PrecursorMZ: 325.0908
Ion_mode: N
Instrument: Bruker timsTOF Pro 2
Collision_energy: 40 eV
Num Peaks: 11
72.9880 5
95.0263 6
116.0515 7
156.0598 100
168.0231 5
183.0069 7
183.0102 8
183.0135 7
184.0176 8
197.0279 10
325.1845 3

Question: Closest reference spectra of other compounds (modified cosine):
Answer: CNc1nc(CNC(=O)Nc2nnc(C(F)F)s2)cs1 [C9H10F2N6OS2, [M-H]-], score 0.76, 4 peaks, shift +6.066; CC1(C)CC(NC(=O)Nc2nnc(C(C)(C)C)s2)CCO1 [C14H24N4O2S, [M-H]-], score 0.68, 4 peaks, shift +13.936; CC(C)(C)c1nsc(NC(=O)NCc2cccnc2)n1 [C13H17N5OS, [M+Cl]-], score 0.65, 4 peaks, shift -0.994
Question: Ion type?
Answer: [M-H]-
Question: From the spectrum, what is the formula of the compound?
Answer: C12H18N6OS2
Question: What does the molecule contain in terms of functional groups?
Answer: urea; thiazole
Question: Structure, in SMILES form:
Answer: CNc1nc(CNC(=O)Nc2nnc(C(C)(C)C)s2)cs1
